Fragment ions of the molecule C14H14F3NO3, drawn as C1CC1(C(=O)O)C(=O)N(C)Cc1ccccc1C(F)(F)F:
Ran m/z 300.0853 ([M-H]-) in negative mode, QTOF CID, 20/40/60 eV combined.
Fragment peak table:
high (above 30% of base peak): 256.0960 | mid (5-30%): 145.0271 214.0494 241.0727 | low (below 5%): 148.0567 168.0630 199.0738 300.0854
